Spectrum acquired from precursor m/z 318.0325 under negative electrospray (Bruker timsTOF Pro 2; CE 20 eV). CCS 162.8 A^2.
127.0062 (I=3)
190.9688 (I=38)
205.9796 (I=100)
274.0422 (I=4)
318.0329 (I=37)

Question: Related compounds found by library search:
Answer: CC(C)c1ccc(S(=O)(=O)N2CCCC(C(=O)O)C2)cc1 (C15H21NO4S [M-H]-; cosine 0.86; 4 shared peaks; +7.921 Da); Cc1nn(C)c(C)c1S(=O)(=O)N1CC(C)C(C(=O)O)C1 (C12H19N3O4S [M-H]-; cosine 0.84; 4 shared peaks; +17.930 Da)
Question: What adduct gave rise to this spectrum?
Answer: [M-H]-
Question: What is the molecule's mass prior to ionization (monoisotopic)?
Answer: 319.0394
Question: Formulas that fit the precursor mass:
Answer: C11H14ClN3O4S (+1.3 ppm), C14H11Cl2N5 (+2.0 ppm), C9H10FN5O5S (+3.5 ppm); 78 CHNOPSFCl formulas within 10 ppm
Question: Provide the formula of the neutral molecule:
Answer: C11H14ClN3O4S
Question: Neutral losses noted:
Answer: CO2 (carbon dioxide) to 274.0422
Question: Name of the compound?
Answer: 2-(2-amino-5-chloropyridine-3-sulfonamido)-2-cyclopropylpropanoic acid
Question: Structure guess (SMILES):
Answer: CC(NS(=O)(=O)c1cc(Cl)cnc1N)(C(=O)O)C1CC1
